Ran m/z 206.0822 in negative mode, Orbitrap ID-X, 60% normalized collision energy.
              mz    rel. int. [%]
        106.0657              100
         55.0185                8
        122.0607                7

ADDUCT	[M-H]-
NEUTRAL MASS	207.0895
CANDIDATE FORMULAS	C11H13NO3 (-0.3 ppm), C9H15F2NS (+0.7 ppm), C6H14ClN5O (+3.8 ppm), C5H14N5O2P (+4.7 ppm)
FORMULA	C11H13NO3
FRAGMENTS	122.0607 C7H8NO-; 106.0657 C7H8N-; 55.0185 C3H3O-
SMILES	CCC(=O)Nc1ccc(C)cc1C(=O)O
